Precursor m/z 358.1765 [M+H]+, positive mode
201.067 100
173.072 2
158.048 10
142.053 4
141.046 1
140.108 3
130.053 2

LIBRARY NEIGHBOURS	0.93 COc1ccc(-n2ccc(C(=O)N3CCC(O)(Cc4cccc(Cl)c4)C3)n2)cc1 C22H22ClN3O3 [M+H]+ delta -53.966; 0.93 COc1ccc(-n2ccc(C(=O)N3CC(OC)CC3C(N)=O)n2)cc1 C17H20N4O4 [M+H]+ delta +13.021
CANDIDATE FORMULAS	C19H23N3O4 (+1.0 ppm), C16H27ClF3NO2 (+2.7 ppm), C15H27N5OS2 (+9.9 ppm); 55 CHNOPSFCl formulas within 10 ppm
FORMULA	C19H23N3O4
FRAGMENTS	201.067 C11H9N2O2+; 158.048 C9H6N2O+; 142.053 C9H6N2+
SMILES	COc1ccc(-n2ccc(C(=O)N3CCCCC3CCC(=O)O)n2)cc1
INSTRUMENT	Bruker timsTOF Pro 2
COLLISION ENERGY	40 eV
CCS	188.3
